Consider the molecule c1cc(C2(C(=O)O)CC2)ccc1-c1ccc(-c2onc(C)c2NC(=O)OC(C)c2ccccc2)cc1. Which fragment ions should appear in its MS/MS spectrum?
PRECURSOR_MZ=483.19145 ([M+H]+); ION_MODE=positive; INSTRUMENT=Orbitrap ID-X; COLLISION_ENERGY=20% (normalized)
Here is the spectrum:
[379.12912,4%] = C21H19N2O5+
[335.13885,10%] = C20H19N2O3+
[307.14404,3%] = C19H19N2O2+
[265.08578,3%]
[105.06938,100%] = C8H9+
